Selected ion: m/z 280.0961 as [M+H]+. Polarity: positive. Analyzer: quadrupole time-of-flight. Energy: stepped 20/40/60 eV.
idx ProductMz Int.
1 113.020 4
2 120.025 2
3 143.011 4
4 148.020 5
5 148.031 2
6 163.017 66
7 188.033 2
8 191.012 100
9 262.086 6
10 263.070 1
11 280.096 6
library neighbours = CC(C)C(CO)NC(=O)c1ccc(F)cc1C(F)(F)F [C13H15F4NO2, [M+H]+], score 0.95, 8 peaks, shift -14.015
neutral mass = 279.0882
candidate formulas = C12H13F4NO2 (+2.1 ppm), C10H13N7OS (-5.0 ppm), C9H17F4NO2S (-10.0 ppm); 30 CHNOPSFCl formulas within 10 ppm
formula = C12H13F4NO2
neutral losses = H2O (water) to 262.086
rdbe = 5
smiles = CCC(CO)NC(=O)c1ccc(F)cc1C(F)(F)F
